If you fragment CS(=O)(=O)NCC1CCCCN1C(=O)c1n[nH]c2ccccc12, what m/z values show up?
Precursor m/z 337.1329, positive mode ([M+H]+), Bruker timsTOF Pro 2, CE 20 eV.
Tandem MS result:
193.1012:100 337.1335:67[C15H21N4O3S+] 145.0403:24[C8H5N2O+] 242.1298:21[C14H16N3O+] 319.1229:18[C15H19N4O2S+] 241.1453:12[C14H17N4+] 195.0979:5 259.1551:3[C14H19N4O+]
